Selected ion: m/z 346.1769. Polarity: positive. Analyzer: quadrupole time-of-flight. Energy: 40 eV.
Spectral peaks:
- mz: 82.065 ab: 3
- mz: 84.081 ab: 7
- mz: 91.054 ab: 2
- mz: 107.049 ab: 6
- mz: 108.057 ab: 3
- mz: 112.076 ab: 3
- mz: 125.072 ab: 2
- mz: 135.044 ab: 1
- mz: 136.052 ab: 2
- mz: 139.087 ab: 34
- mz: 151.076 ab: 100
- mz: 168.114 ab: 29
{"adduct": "[M+H]+", "formula": "C18H23N3O4", "fragments": "168.114 C8H14N3O+; 151.076 C9H11O2+; 139.087 C7H11N2O+", "groups": "amide; methoxy; benzene ring; piperidine", "name": "2-(3,4-dimethoxyphenyl)-1-[3-(3-methyl-1,2,4-oxadiazol-5-yl)piperidin-1-yl]ethan-1-one", "smiles": "COc1ccc(CC(=O)N2CCCC(c3nc(C)no3)C2)cc1OC"}
